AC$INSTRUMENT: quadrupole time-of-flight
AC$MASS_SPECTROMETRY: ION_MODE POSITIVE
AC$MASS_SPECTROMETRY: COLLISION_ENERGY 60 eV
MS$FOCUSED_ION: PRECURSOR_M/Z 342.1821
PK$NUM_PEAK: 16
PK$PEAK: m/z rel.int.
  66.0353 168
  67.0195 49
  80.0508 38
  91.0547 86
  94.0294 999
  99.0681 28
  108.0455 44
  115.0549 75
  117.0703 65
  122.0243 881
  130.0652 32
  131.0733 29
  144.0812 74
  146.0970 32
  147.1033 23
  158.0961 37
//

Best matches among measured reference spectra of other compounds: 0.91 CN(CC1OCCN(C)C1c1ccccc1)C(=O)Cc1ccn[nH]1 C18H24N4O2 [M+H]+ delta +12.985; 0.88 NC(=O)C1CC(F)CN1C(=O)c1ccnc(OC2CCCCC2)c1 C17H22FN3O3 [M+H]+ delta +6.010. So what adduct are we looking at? [M+H]+. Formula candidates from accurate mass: C12H23N9OS (+0.6 ppm), C19H23N3O3 (+2.6 ppm), C13H25F2N3O5 (-4.1 ppm), C15H29ClFNO4 (-6.1 ppm); 41 CHNOPSFCl formulas within 10 ppm. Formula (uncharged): C19H23N3O3. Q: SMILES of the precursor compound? CN(CC1OCCN(C)C1c1ccccc1)C(=O)c1cc[nH]c(=O)c1.
